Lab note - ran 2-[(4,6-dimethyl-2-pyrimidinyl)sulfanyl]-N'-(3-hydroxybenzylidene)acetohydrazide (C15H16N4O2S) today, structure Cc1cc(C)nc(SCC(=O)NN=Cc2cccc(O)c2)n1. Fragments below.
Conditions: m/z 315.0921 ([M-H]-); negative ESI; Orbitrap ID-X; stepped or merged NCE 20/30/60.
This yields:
315.0911:367 241.1086:999 224.0820:33 213.1026:97 196.0541:27 179.0276:586 151.0328:104 139.0328:216 135.0557:310 122.0717:271 120.0448:24 119.0370:37 118.0292:974 107.0607:29 105.0452:33 72.9747:55 57.9751:98 41.9980:22 41.0140:29
